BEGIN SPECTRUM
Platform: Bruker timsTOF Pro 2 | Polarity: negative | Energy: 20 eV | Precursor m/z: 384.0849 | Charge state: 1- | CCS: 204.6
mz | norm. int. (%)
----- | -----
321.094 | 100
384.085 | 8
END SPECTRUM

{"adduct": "[M-H]-", "candidate_formulas": "C19H11N7O3 (-0.4 ppm), C19H19N3O2S2 (+0.8 ppm), C15H19ClF3NO5 (+4.7 ppm), C19H16FN3O3S (+6.6 ppm), C14H17FN5O5P (-7.7 ppm); 153 CHNOPSFCl formulas within 10 ppm", "formula": "C19H19N3O2S2", "fragments": "321.094 C18H15N3OS-", "smiles": "c1ccc(C(=O)Nc2nnc(-c3ccc(C)cc3C)s2)cc1CS(C)=O"}
